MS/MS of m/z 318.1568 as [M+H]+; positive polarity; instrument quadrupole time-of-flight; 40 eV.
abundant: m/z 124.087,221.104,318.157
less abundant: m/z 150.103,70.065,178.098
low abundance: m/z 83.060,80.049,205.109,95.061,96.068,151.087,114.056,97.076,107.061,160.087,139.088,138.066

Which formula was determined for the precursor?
C15H20N5O3+
Anything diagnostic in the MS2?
70.065 = pyrrolinium (proline/pyrrolidine immonium)
Which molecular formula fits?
C15H19N5O3
Index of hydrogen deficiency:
9
Can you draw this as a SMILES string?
Cc1cc(N2CCC(N3C(=O)C4CCCN4C3=O)C2=O)n(C)n1
What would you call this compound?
(7aS)-2-[1-(1,3-dimethyl-1H-pyrazol-5-yl)-2-oxopyrrolidin-3-yl]-hexahydro-1H-pyrrolo[1,2-c]imidazole-1,3-dione
